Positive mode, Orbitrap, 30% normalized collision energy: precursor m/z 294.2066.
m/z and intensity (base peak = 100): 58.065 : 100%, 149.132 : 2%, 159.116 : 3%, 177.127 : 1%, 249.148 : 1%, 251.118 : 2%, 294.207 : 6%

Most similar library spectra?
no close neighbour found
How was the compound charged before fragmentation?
[M+H]+
State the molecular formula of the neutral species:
C17H27NO3
Which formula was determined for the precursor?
C17H28NO3+
Peak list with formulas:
58.065 C3H8N+
Mass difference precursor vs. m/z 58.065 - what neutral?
C14H20O3
Top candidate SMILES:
CC1=CCCC2(C)OC2C2OC(=O)C(CN(C)C)C2CC1
Assigned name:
DMAPT
